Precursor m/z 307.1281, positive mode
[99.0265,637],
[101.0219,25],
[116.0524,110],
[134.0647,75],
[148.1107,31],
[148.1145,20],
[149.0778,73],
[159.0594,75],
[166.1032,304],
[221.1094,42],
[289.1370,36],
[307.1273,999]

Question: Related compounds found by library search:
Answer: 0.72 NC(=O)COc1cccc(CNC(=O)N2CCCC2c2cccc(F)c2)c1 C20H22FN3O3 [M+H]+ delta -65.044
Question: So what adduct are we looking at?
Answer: [M+H-H2O]+
Question: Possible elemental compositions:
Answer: C16H21FN2O2S (+1.9 ppm), C8H17F5N6O2 (-5.9 ppm), C10H22Cl2N8 (-9.4 ppm), C13H17FN6O3 (-10.0 ppm); 48 CHNOPSFCl formulas within 10 ppm
Question: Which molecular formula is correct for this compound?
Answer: C16H21FN2O2S
Question: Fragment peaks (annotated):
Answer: 221.1094 C12H14FN2O+, 166.1032 C10H13FN+, 159.0594 C6H11N2OS+, 149.0778 C10H10F+, 148.1107 C10H14N+, 134.0647 C5H12NOS+, 116.0524 C5H10NS+, 99.0265 C5H7S+
Question: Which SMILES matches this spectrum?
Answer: O=C(NCC1(O)CCSC1)NCC1(c2ccccc2F)CC1
Question: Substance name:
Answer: 3-{[1-(2-fluorophenyl)cyclopropyl]methyl}-1-[(3-hydroxythiolan-3-yl)methyl]urea
Question: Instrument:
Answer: Bruker timsTOF Pro 2
Question: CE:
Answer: 20 eV
Question: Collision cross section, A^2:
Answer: 167.4
